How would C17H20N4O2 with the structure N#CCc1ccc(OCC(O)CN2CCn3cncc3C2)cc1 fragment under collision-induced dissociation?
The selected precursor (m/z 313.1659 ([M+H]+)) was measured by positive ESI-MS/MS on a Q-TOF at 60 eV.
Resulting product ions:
68.050	40
81.045	999
83.061	607
89.039	44
91.055	39
94.041	98
95.061	441
96.057	52
96.069	86
107.050	33
107.062	182
108.056	169
108.069	231
110.071	30
116.050	157
120.056	34
122.072	502
131.049	52
136.088	132
164.119	50
